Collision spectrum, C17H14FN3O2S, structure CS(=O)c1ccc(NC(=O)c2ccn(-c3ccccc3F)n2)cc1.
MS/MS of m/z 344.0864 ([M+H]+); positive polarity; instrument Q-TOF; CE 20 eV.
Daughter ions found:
intense [above 30% of base peak]: 189.0463 [C10H6FN2O+], 344.0871 [C17H15FN3O2S+] | moderate [5-30%]: 139.0455 [C7H9NS+], 327.0840 | faint [below 5%]: 138.0377 [C7H8NS+], 253.1018, 329.0633 [C16H12FN3O2S+]
